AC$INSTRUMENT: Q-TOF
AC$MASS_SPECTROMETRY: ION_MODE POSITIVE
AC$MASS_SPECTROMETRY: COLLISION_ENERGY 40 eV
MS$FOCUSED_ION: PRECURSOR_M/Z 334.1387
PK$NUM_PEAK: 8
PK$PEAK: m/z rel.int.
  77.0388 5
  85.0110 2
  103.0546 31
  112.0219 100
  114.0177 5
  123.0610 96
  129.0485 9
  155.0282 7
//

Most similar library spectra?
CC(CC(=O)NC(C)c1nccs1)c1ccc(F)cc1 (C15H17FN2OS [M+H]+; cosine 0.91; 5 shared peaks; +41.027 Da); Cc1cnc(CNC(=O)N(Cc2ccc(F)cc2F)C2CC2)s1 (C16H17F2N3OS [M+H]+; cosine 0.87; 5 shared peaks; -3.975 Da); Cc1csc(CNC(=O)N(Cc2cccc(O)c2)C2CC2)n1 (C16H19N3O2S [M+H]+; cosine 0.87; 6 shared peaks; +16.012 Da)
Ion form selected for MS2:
[M+H]+
So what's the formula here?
C17H20FN3OS
State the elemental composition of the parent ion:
C17H21FN3OS+
Major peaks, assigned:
123.0610 C8H8F+, 112.0219 C5H6NS+, 103.0546 C8H7+
Key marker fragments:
77.0388 = phenyl
How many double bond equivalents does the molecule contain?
9
In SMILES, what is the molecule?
Cc1cnc(CNC(=O)N(C2CC2)C(C)c2ccccc2F)s1
